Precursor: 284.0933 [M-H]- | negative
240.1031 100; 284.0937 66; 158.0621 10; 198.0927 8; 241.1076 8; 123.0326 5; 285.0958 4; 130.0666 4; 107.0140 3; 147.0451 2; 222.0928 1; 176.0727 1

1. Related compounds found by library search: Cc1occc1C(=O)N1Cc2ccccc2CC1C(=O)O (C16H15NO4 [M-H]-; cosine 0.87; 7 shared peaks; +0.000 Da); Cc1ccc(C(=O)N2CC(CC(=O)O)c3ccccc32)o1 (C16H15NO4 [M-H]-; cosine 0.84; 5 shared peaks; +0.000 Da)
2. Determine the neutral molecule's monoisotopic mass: 285.1001
3. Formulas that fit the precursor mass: C16H15NO4 (+1.6 ppm), C14H20FNS2 (-5.4 ppm), C6H14ClF2N9 (-8.1 ppm), C11H21F2NOS2 (-9.4 ppm), C9H20NO7P (+10.0 ppm); 32 CHNOPSFCl formulas within 10 ppm
4. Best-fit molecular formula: C16H15NO4
5. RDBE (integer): 10
6. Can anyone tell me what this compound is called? 2-[2-(furan-3-yl)acetyl]-1,2,3,4-tetrahydroisoquinoline-8-carboxylic acid
7. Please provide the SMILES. O=C(O)c1cccc2c1CN(C(=O)Cc1ccoc1)CC2
8. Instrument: Bruker timsTOF Pro 2
9. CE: 20 eV
10. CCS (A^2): 166.0
